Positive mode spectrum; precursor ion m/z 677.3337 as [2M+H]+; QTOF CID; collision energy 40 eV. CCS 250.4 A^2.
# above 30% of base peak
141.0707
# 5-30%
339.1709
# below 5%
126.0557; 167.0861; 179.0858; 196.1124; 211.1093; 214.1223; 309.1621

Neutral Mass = 338.1630
Formula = C20H22N2O3
Fragments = 339.1709 C20H23N2O3+; 141.0707 C11H9+
Groups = amide, lactam, benzene ring
Smiles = O=C1CC(C(=O)N2CC(OCc3cccc4ccccc34)C2)CCN1
